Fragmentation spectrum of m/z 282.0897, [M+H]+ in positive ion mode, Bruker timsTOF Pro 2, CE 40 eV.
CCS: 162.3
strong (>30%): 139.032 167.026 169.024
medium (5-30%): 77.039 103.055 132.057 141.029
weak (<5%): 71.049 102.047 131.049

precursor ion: C14H17ClNO3+
formula: C14H16ClNO3
smiles: O=C(NCc1cc(Cl)cc2c1OCC2)C1CCCO1
